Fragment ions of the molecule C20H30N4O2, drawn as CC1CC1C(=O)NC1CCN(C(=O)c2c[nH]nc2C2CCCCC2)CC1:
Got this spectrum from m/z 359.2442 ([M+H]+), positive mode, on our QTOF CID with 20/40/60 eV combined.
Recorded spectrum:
81.0448/0.05 <C4H5N2+>;83.0492/0.05 <C5H7O+>;84.0807/0.08 <C5H10N+>;101.1077/0.04 <C5H13N2+>;109.0400/0.07 <C5H5N2O+>;119.0620/0.05 <C7H7N2+>;131.0609/0.09 <C8H7N2+>;132.0813/0.06 <C9H10N+>;159.0923/0.26 <C10H11N2+>;177.1029/1.00 <C10H13N2O+>
183.1498/0.62 <C10H19N2O+>;359.2441/0.18 <C20H31N4O2+>
